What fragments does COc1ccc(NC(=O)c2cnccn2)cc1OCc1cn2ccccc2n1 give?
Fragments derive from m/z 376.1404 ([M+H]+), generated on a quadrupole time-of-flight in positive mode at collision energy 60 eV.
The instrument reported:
78.034, 12; 105.045, 59; 131.061, 100 C8H7N2+; 132.068, 57 C8H8N2+
CCS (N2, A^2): 187.4
